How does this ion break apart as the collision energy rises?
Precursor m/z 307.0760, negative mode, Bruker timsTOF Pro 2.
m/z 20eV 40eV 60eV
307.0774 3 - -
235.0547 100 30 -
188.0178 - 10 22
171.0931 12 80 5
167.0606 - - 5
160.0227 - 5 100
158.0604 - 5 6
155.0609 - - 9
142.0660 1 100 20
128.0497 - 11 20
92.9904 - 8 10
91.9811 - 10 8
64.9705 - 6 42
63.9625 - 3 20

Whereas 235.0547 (C11H11N2O2S-) is the most intense fragment under gentle conditions, 160.0227 (C9H6NS-) prevails under harsh ones.
Selected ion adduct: [M-H]-. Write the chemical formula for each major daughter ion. 235.0547 C11H11N2O2S-, 188.0178 C10H6NOS-, 160.0227 C9H6NS-, 142.0660 C10H8N-, 128.0497 C9H6N-, 92.9904 CH3NO2S-, 64.9705 HO2S-, 63.9625 O2S-. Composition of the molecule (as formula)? C14H16N2O4S. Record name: 3-(N-methyl-7-methylquinoline-8-sulfonamido)propanoic acid. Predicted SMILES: Cc1ccc2cccnc2c1S(=O)(=O)N(C)CCC(=O)O.
